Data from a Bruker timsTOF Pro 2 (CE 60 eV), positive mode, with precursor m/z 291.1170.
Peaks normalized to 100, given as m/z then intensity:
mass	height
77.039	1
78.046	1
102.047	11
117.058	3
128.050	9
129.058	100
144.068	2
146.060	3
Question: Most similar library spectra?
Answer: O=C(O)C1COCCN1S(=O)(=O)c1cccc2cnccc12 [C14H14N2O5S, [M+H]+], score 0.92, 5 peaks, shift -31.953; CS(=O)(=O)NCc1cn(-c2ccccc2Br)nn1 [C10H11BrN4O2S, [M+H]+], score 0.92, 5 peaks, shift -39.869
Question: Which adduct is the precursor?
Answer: [M+H]+
Question: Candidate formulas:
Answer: C13H12F2N6 (+2.0 ppm), C15H18N2O2S (+2.8 ppm), C13H23O3PS (-2.9 ppm), C9H20F2N2O4S (-5.0 ppm), C17H19ClO2 (+8.2 ppm); 38 CHNOPSFCl formulas within 10 ppm
Question: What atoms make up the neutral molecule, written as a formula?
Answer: C15H18N2O2S
Question: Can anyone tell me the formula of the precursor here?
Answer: C15H19N2O2S+
Question: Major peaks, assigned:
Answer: 129.058 C9H7N+, 128.050 C9H6N+
Question: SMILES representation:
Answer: CC(C1CC1)N(C)S(=O)(=O)c1cccc2ccncc12
